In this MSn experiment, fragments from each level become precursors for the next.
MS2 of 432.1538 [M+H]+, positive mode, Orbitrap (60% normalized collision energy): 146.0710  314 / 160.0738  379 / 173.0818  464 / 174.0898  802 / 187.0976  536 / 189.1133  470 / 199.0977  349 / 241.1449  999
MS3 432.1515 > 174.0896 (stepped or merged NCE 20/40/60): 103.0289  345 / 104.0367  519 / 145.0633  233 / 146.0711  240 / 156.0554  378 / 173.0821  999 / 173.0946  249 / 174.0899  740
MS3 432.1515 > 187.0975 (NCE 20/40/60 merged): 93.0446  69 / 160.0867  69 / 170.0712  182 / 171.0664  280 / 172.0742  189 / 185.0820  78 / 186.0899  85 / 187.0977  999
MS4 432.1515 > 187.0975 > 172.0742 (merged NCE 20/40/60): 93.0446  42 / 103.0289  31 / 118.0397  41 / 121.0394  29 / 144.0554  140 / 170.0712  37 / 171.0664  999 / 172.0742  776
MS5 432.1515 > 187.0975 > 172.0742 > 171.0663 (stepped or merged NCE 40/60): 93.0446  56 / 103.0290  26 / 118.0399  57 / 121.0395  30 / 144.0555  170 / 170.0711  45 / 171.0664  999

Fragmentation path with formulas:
C20H26N5O2S2+ -(C11H16NO2S2)-> C9H10N4+
C20H26N5O2S2+ -(C10H15NO2S2)-> C10H11N4+ -(CH3)-> C9H8N4+ -(H)-> C9H7N4+
Provide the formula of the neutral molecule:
C20H25N5O2S2
Best-matching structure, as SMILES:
N1(S(=O)(=O)c2cccs2)CCCC2(C1)Nc1cccnc1N=C2NC1CCCC1
Common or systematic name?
(Chimeric precursor selection)
